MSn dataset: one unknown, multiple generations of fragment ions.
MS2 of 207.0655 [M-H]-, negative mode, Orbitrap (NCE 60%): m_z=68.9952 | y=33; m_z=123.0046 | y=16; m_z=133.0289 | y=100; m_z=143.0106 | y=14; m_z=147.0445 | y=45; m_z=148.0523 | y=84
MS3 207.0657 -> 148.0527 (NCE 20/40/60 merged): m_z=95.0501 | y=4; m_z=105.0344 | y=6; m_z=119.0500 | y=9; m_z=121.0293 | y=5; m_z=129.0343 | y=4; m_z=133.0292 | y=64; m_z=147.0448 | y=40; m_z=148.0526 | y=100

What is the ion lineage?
C11H11O4- -(C2H3O2)-> C9H8O2-
{"formula": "C11H12O4", "smiles": "COc1cccc2c1OCC(C(=O)O)C2", "name": "8-Methoxy-chroman-3-carboxylic acid"}
